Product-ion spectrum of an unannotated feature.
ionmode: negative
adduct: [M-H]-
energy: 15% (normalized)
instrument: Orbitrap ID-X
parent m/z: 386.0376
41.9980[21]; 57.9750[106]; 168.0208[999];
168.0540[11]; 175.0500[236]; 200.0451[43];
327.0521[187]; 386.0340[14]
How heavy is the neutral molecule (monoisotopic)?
387.0444
Determine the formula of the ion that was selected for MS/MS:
C18H13ClN3O3S-
Q: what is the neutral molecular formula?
C18H14ClN3O3S
How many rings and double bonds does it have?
13
Structure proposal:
Cc1ccc(C(=O)NC(=S)Nc2ccc3c(c2)C(=O)N(C)C3=O)cc1Cl
